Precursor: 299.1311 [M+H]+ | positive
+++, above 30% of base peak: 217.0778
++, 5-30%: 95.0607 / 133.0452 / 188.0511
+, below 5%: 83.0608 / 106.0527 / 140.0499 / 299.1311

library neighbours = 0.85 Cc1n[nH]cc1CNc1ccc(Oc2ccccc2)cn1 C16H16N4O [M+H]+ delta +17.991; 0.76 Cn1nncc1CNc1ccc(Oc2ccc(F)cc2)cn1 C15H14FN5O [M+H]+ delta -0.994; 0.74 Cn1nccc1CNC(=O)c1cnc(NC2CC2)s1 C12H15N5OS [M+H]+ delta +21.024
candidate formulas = C16H15FN4O (+2.8 ppm), C12H23FO5S (-4.0 ppm), C13H25ClFO2P (-8.9 ppm); 32 CHNOPSFCl formulas within 10 ppm
formula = C16H15FN4O
precursor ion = C16H16FN4O+
smiles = Cn1cc(CNc2ccc(Oc3ccc(F)cc3)cn2)cn1
name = 5-(4-fluorophenoxy)-N-[(1-methyl-1H-pyrazol-4-yl)methyl]pyridin-2-amine
instrument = Bruker timsTOF Pro 2
collision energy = stepped 20/40/60 eV
ccs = 171.2
